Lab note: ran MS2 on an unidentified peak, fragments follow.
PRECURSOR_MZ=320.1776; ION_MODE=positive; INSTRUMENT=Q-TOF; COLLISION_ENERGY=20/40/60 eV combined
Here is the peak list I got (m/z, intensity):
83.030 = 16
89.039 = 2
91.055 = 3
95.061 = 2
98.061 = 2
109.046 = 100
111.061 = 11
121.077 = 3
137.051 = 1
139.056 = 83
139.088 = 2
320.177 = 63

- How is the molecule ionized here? [M+H]+
- Neutral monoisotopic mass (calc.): 319.1696
- Formula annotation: C17H22FN3O2
- How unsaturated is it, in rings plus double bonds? 8
- SMILES: COc1ccc(F)cc1CN1CCOC(Cn2cc(C)cn2)C1
